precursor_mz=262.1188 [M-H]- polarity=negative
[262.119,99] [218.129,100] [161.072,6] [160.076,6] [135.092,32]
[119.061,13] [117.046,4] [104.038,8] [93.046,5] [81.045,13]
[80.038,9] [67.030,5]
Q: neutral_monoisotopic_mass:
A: 263.1270
Q: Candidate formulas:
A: C8H18ClN7O (-0.2 ppm), C11H19F2N3S (-2.7 ppm), C13H17N3O3 (-3.5 ppm); 6 CHNOPSFCl formulas within 5 ppm
Q: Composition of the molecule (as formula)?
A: C13H17N3O3
Q: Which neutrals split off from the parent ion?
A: CO2 (carbon dioxide) to 218.129
Q: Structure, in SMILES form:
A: Cn1cncc1C1C(C(=O)O)CCC(=O)N1C1CC1
Q: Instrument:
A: Orbitrap ID-X, MSn scans merged into one pseudo-MS2
Q: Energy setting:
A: NCE 20/30/40/60 merged
